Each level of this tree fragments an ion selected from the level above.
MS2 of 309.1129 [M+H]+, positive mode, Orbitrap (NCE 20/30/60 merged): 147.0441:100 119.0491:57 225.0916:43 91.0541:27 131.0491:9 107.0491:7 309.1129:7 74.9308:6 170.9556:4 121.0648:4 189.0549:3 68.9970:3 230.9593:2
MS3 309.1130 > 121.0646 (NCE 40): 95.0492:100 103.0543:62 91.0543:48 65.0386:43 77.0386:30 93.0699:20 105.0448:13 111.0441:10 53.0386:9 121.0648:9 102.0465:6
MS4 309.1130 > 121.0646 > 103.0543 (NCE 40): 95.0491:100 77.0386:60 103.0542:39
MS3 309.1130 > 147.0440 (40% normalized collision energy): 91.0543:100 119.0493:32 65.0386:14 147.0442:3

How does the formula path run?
C19H17O4+ -(C11H8O3)-> C8H9O+ -(H2O)-> C8H7+
C19H17O4+ -(C10H10O2)-> C9H7O2+
formula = C19H16O4
np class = Shikimates and Phenylpropanoids; Diarylheptanoids
smiles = O=C(C=Cc1ccc(O)cc1)CC(=O)C=Cc1ccc(O)cc1
name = Bisdemethoxycurcumin
main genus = Curcuma
